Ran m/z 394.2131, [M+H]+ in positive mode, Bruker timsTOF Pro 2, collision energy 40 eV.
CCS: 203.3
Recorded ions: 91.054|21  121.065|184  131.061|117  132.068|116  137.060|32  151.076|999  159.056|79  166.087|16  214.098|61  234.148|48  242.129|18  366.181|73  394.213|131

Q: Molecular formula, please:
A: C23H27N3O3
Q: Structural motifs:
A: amide; methoxy; benzene ring; pyridine
Q: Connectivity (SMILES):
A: c1cnc2[nH]cc(CC(=O)N(Cc3ccc(OC)cc3OC)CC3CCC3)c2c1
